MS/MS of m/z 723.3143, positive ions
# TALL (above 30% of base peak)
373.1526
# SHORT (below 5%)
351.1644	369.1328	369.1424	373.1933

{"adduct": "[2M+Na]+", "neutral_mass": "350.1630", "formula": "C21H22N2O3", "fragments": "373.1526 C21H22N2NaO3+", "instrument": "Bruker timsTOF Pro 2", "collision_energy": "stepped 20/40 eV", "ccs": "276.1"}
